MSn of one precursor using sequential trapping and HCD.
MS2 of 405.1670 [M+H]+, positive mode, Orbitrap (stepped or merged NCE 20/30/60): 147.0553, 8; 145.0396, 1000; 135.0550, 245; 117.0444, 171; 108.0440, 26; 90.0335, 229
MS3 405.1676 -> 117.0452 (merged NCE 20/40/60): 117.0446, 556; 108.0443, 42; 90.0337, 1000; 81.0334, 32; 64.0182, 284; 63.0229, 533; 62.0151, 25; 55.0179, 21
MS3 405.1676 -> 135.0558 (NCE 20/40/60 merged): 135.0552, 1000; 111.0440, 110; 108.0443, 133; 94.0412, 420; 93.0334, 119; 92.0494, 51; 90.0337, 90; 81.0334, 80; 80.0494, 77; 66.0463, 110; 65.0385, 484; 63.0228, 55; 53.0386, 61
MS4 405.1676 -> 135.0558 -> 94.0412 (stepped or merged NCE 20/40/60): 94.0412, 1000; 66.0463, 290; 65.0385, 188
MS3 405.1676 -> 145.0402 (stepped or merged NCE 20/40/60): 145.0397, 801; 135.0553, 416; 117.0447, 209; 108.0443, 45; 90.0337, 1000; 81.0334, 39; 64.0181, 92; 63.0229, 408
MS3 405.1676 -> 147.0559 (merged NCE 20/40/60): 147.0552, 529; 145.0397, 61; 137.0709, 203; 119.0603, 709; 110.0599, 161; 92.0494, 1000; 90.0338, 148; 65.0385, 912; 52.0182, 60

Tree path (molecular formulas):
C21H21N6O3+ -(C14H16N4O3)-> C7H5N2+
C21H21N6O3+ -(C14H14N4O2)-> C7H7N2O+ -(CHN2)-> C6H6O+
C21H21N6O3+ -(C13H16N4O2)-> C8H5N2O+
C21H21N6O3+ -(C13H14N4O2)-> C8H7N2O+
Question: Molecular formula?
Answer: C21H20N6O3
Question: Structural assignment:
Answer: O=C1COCC(CC2CN(C(=O)c3cccc(-n4cnnn4)c3)c3ccccc32)N1
